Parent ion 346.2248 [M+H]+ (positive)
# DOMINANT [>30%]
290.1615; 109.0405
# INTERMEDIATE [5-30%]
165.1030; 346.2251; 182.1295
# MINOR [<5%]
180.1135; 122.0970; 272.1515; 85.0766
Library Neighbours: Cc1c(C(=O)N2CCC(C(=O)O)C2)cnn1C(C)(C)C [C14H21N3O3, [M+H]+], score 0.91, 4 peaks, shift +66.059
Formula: C18H27N5O2
Fragments: 290.1615 C14H20N5O2+, 165.1030 C9H13N2O+, 109.0405 C5H5N2O+
Rdbe: 8
Name: 1-tert-butyl-N-[1-(3-cyclopropyl-1,2,4-oxadiazol-5-yl)-2-methylpropyl]-3-methyl-1H-pyrazole-4-carboxamide
Smiles: Cc1nn(C(C)(C)C)cc1C(=O)NC(c1nc(C2CC2)no1)C(C)C
Instrument: Bruker timsTOF Pro 2
Collision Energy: 20 eV
Ccs: 197.2
